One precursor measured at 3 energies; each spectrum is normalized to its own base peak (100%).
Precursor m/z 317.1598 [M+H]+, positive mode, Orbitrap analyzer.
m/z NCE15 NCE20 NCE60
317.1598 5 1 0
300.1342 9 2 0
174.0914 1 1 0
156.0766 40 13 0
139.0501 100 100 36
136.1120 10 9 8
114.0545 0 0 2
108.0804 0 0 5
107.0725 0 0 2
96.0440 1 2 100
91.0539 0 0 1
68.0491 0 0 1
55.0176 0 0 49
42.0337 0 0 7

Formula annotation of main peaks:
156.0766 C6H10N3O2+; 139.0501 C6H7N2O2+; 136.1120 C9H14N+
Best-fit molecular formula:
C16H20N4O3
Report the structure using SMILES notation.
CCc1ccc(NC(=O)NCc2cn(C)c(=O)[nH]c2=O)cc1C
